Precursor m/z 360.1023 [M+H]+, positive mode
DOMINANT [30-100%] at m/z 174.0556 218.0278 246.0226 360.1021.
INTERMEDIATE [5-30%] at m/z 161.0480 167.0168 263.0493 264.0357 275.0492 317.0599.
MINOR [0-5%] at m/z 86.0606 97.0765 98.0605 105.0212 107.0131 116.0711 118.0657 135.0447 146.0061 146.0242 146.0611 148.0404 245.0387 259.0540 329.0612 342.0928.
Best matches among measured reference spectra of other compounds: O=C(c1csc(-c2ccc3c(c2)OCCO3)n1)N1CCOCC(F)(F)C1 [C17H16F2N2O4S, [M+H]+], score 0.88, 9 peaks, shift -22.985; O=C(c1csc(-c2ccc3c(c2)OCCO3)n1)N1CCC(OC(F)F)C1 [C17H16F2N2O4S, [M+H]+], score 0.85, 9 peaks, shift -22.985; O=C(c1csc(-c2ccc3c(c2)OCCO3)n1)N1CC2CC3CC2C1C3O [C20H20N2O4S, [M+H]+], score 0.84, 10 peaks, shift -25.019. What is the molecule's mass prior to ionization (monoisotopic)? 359.0940. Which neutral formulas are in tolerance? C11H20Cl2F5N3 (-1.2 ppm), C17H17N3O4S (+2.9 ppm), C9H18F5N3O4S (+3.4 ppm), C18H18NO5P (+7.7 ppm), C7H18ClF4N7OS (+8.9 ppm); 104 CHNOPSFCl formulas within 10 ppm. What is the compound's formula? C17H17N3O4S. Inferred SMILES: C1C(C(=O)NC)CN1C(=O)c1csc(-c2ccc3c(c2)OCCO3)n1. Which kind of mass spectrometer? Bruker timsTOF Pro 2. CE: stepped 20/40/60 eV. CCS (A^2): 185.3.
